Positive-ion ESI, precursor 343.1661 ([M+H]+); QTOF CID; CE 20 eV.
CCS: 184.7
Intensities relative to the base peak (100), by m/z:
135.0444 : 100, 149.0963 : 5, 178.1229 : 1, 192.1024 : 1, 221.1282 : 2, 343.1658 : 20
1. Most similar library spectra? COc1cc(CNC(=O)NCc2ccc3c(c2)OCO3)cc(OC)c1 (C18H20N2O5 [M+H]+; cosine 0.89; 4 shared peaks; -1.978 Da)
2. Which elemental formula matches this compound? C19H22N2O4
3. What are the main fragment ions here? 149.0963 C10H13O+; 135.0444 C8H7O2+
4. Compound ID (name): 3-[(1,3-dioxaindan-5-yl)methyl]-1-{[3-(propan-2-yloxy)phenyl]methyl}urea
5. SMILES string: CC(C)Oc1cccc(CNC(=O)NCc2ccc3c(c2)OCO3)c1
